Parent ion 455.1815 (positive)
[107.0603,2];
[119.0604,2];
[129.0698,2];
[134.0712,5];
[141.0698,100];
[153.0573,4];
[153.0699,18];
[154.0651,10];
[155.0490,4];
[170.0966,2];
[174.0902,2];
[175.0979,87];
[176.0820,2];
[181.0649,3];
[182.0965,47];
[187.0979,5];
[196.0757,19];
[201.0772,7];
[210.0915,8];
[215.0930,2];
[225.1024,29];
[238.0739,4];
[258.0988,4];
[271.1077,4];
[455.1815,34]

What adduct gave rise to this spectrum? [M+H]+
What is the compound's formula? C25H22N6O3
What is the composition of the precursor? C25H23N6O3+
Main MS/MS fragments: 225.1024 C14H13N2O+, 196.0757 C13H10NO+, 182.0965 C13H12N+, 175.0979 C9H11N4+, 141.0698 C11H9+
Functional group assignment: amide, imide, urea, benzene ring
Candidate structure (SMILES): Cc1nc(-c2ccc(NC(=O)CN3C(=O)NC(C)(c4ccc5ccccc5c4)C3=O)cc2)n[nH]1
Instrument: Orbitrap ID-X
Which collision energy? merged NCE 20/45/60
